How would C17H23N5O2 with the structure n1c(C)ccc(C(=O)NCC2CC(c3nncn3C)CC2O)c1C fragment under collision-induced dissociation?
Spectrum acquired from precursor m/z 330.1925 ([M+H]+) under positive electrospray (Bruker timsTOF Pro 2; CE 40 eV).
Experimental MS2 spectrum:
77.040 <0.048> <C6H5+>
79.055 <0.055> <C6H7+>
84.057 <0.038> <C3H6N3+>
106.066 <0.658> <C7H8N+>
134.061 <1.000> <C8H8NO+>
147.080 <0.024>
162.103 <0.217> <C9H12N3+>
180.114 <0.041> <C9H14N3O+>
